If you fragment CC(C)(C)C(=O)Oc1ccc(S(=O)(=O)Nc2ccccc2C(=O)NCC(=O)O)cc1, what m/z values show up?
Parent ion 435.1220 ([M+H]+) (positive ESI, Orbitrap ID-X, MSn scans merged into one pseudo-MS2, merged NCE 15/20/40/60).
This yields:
57.0697: 100 / 360.0896: 46 / 120.0443: 38 / 177.0658: 18 / 92.0494: 15
276.0324: 14 / 211.0627: 10 / 65.0385: 8
